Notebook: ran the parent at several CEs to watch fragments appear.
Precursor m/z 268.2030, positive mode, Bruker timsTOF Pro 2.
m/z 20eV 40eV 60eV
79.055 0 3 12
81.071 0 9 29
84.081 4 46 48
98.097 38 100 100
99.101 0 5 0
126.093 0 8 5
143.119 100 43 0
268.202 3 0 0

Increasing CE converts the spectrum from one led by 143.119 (C7H15N2O+) to one led by 98.097 (C6H12N+).
1. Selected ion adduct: [M+H]+
2. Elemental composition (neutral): C14H25N3O2
3. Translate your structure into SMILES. CC(=O)NC1CCCN(C(=O)C2(N)CCCCC2)C1
